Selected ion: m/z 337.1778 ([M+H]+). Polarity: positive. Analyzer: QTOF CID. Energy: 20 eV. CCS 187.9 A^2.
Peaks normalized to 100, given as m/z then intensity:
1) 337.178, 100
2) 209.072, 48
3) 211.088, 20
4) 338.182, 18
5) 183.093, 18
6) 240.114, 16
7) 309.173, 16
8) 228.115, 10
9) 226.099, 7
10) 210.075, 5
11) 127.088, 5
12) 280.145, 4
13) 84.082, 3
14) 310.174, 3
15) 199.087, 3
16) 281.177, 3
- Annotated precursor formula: C18H21N6O+
- what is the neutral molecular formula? C18H20N6O
- Name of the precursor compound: 1-{1-[5-methyl-1-(quinolin-5-yl)-1H-1,2,3-triazole-4-carbonyl]pyrrolidin-3-yl}methanamine
- Which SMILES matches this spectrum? Cc1c(C(=O)N2CCC(CN)C2)nnn1-c1cccc2ncccc12
